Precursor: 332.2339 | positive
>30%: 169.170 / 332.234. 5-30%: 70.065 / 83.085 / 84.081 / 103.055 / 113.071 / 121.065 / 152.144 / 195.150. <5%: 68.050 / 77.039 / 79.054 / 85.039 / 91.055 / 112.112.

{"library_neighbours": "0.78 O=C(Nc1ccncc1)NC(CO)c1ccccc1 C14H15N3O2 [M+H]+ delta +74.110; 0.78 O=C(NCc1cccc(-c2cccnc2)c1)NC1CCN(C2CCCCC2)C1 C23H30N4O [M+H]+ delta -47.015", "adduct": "[M+H]+", "neutral_mass": "331.2260", "formula": "C19H29N3O2", "diagnostic_ions": "77.039 = phenyl, 70.065 = pyrrolinium (proline/pyrrolidine immonium)", "smiles": "c1cccc(C(CO)NC(=O)NC2CCN(CC3CCCC3)C2)c1", "instrument": "Bruker timsTOF Pro 2", "collision_energy": "stepped 20/40/60 eV", "ccs": "185.8"}
